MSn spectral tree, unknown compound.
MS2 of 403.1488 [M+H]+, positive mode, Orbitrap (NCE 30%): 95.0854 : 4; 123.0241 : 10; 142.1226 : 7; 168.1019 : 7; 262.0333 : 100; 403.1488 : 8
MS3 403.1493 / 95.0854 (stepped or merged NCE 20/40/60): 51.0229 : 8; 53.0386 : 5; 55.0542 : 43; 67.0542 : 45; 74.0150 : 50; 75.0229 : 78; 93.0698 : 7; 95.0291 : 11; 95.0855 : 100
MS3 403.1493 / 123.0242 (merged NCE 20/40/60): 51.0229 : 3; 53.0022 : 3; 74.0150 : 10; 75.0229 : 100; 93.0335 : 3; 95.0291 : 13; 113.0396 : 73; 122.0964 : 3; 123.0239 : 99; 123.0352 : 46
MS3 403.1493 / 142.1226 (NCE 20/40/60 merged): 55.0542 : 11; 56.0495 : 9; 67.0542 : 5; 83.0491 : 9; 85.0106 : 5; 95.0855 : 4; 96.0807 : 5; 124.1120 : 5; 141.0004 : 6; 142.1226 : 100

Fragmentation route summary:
C21H24FN2O3S+, minus C14H13FN2O3S gives C7H11+
C21H24FN2O3S+, minus C14H20N2O2S gives C7H4FO+
C21H24FN2O3S+, minus C13H8FNO2S gives C8H16NO+
Q: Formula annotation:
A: C21H23FN2O3S
Q: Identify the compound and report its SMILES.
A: Cc1cc(NC(=O)c2cccc(F)c2)sc1C(=O)N1CC(C2CCOCC2)C1
